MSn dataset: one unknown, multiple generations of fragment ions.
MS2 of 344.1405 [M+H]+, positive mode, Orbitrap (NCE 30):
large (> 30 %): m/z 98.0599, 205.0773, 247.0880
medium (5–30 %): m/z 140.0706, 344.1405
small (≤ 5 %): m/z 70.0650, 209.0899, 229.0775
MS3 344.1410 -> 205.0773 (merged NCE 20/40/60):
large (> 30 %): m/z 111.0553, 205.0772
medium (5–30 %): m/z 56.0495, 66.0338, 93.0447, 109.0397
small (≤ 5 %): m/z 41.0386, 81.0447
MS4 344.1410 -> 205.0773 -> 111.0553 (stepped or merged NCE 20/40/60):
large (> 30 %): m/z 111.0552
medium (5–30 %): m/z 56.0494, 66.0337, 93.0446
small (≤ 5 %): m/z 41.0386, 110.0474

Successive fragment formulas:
C18H19FN3O3+ -(C7H9NO2)-> C11H10FN2O+ -(C6H3F)-> C5H7N2O+
- Deduce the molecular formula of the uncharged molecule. C18H18FN3O3
- Connectivity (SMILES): O=C(CC1CCCC(=O)N1)Nc1ccc(Oc2ccccc2F)nc1
